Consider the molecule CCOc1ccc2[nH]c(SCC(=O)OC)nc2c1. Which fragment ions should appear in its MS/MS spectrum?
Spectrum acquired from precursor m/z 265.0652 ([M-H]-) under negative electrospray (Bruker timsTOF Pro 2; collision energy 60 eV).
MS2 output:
up to 5%: 77.0154,92.0176,115.0301,131.0245,131.0379,135.0020,148.0077,176.0167
5 to 30%: 65.9988,92.0153,143.0236,174.9963,176.0035
over 30%: 119.0253,132.0339,162.9971
